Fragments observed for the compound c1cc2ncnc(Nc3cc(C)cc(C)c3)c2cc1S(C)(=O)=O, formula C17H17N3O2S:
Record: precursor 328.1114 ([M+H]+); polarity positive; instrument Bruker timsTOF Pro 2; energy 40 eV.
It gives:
30-100%: 249.1273. 5-30%: 328.1124, 248.1191, 234.1038. 0-5%: 233.1034, 222.1150, 221.1078.
Ion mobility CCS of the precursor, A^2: 173.5
